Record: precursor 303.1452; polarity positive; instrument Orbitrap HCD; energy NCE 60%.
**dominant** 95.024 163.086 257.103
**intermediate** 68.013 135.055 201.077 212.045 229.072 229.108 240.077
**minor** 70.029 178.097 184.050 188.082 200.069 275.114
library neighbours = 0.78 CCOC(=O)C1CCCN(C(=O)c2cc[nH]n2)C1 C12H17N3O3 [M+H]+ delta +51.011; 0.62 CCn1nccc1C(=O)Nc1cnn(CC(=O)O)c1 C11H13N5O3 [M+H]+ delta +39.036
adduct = [M+H]+
formula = C15H18N4O3
smiles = CCOC(=O)c1cnc(Nc2ccc(OCC)cc2)nc1N
